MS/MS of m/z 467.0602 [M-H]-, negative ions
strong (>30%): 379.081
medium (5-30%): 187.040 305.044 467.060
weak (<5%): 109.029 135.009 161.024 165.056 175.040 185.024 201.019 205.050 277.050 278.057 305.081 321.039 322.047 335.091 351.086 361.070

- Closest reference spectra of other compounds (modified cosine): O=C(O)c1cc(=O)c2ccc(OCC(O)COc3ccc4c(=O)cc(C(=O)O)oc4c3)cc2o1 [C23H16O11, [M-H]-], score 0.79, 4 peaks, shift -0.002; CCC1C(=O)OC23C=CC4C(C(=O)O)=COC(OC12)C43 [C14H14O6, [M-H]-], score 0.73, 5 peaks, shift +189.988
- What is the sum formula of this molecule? C23H16O11
- Parent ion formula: C23H15O11-
- Superclass/class: 1-benzopyrans
- What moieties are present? carboxylic acid; alcohol; benzene ring
- What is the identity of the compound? cromolyn
- 2D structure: O=C(O)c1cc(=O)c2c(OCC(O)COc3cccc4oc(C(=O)O)cc(=O)c34)cccc2o1
- Instrument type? Orbitrap ID-X
- Which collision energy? NCE 20%
